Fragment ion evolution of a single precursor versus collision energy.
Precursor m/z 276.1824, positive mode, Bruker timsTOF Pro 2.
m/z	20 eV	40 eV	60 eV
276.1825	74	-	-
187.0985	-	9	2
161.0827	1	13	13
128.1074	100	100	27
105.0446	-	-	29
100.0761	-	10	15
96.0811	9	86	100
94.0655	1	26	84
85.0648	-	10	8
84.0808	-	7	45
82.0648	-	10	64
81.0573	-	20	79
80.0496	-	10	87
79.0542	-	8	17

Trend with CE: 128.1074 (C7H14NO+) dominant early, 96.0811 (C6H10N+) dominant late.
Question: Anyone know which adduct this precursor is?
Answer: [M+H]+
Question: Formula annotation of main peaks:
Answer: 161.0827 C8H9N4+, 128.1074 C7H14NO+, 105.0446 C6H5N2+, 100.0761 C5H10NO+, 96.0811 C6H10N+, 94.0655 C6H8N+, 84.0808 C5H10N+, 82.0648 C5H8N+
Question: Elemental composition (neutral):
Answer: C14H21N5O
Question: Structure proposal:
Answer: COC1CC(CN(C)c2nc(C)cc(C#N)n2)N(C)C1
Question: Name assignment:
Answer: 2-({[(2S,4S)-4-methoxy-1-methylpyrrolidin-2-yl]methyl}(methyl)amino)-6-methylpyrimidine-4-carbonitrile
